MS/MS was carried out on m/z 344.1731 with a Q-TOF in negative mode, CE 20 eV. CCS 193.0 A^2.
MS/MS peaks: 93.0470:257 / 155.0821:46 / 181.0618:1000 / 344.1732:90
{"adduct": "[M-H]-", "neutral_mass": "345.1801", "formula": "C17H23N5O3", "fragments": "155.0821 C7H11N2O2-, 93.0470 C5H5N2-", "smiles": "o1nc(C(C)C)nc1C(NC(=O)Nc1cccnc1)C1CCOCC1"}
